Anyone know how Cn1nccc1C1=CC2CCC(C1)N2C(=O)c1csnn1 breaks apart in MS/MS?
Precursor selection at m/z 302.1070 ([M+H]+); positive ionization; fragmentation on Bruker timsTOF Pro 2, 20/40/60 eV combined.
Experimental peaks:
302.1076	999	C14H16N5OS+
274.1014	854
246.1066	272
214.1342	336
174.1137	303	C11H14N2+
173.1071	354	C11H13N2+
147.0916	234	C9H11N2+
91.0545	230	C7H7+
CCS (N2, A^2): 171.6
